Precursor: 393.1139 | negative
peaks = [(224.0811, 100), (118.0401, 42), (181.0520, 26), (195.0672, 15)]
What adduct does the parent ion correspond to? [M-H]-. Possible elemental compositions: C19H18N6O2S (0.0 ppm), C10H22Cl2F2N8O2 (+0.2 ppm), C14H25ClF2O8 (+1.5 ppm), C16H22ClF3N4S (+1.5 ppm), C18H28ClFO2S2 (+2.2 ppm); 85 CHNOPSFCl formulas within 5 ppm. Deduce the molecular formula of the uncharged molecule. C19H18N6O2S. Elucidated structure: CCc1nnc(NC(=O)COc2ccc(C)cc2-n2nc3ccccc3n2)s1. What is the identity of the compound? 2-[2-(2H-1,2,3-benzotriazol-2-yl)-4-methylphenoxy]-N-(5-ethyl-1,3,4-thiadiazol-2-yl)acetamide. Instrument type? Orbitrap ID-X. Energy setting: NCE 60%.
